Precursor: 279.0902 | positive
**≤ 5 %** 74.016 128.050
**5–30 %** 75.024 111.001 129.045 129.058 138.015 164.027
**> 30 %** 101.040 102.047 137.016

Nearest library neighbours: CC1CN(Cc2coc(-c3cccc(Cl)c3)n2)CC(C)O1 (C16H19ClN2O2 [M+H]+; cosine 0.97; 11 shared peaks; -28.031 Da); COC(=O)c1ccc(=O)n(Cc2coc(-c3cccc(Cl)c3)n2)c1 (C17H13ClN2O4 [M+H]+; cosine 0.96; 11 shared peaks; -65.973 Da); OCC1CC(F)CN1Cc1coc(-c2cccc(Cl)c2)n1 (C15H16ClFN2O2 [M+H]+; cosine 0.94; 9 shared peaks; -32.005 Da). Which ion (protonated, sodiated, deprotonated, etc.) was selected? [M+H]+. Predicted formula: C14H15ClN2O2. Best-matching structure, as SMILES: Clc1cccc(-c2nc(CN3CCOCC3)co2)c1. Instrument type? Bruker timsTOF Pro 2. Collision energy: 60 eV. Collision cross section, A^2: 166.1.
